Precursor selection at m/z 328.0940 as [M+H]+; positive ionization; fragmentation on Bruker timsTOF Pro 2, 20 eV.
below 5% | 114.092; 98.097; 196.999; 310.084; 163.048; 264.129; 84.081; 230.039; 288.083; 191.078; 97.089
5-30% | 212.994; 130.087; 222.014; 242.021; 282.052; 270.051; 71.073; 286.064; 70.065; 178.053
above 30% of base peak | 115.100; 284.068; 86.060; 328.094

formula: C11H16F3N3O3S
smiles: CC1CN(S(=O)(=O)c2cn(C)nc2C(F)(F)F)CCCO1
